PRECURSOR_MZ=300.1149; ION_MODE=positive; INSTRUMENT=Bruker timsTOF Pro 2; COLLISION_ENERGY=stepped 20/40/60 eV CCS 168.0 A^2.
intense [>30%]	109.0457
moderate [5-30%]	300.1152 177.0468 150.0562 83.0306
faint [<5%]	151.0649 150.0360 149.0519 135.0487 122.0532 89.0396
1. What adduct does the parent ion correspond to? [M+H]+
2. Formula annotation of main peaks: 177.0468 C9H6FN2O+, 109.0457 C7H6F+
3. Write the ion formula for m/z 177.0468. C9H6FN2O+
4. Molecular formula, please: C16H14FN3O2
5. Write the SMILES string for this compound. Fc1ccccc1Cc1noc(-c2noc3c2CCCC3)n1
